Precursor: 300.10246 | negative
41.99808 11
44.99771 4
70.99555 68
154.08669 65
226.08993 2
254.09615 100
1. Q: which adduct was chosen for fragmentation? [M+HCOO]-
2. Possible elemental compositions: C11H17N3O2S (+0.4 ppm), C19H13N (-2.1 ppm), C9H19FNO4P (+2.7 ppm), C6H18ClN7S (+3.8 ppm), C8H18FN3O3S (-4.1 ppm); 9 CHNOPSFCl formulas within 5 ppm
3. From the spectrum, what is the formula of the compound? C11H17N3O2S
4. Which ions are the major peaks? 254.09615 C11H16N3O2S-; 154.08669 C8H12NO2-; 41.99808 CNO-
5. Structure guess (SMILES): C1CCCCC1(O)CNC(=O)c1snnc1C
6. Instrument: Orbitrap ID-X
7. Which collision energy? stepped or merged NCE 15/20/60
